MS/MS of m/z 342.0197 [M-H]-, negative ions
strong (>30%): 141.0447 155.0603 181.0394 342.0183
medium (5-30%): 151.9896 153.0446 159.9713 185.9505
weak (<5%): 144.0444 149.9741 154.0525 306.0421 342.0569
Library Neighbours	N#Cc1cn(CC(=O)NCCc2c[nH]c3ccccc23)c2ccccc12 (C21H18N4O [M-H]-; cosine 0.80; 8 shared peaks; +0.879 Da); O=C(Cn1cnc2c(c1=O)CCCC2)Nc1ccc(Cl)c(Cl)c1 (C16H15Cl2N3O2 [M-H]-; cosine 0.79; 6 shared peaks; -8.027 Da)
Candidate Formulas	C13H3F2N7O3 (+1.3 ppm), C9H8F3N3O8 (+1.8 ppm), C17H11Cl2N3O (-2.7 ppm), C18H5F4NO2 (+3.9 ppm), C10H16Cl2N3O4P (+4.2 ppm); 56 CHNOPSFCl formulas within 5 ppm
Formula	C17H11Cl2N3O
Fragments	181.0394 C11H5N2O-, 155.0603 C10H7N2-, 141.0447 C9H5N2-
Name	2-(3-cyano-1H-indol-1-yl)-N-(2,3-dichlorophenyl)acetamide
Smiles	N#Cc1cn(CC(=O)Nc2cccc(Cl)c2Cl)c2ccccc12
Instrument	Orbitrap ID-X
Collision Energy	merged NCE 20/30/60
